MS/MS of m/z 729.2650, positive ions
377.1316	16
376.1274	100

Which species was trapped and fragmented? [2M+Na]+. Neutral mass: 353.1376. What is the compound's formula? C19H19N3O4. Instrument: Bruker timsTOF Pro 2. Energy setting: 40 eV. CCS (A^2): 254.7.
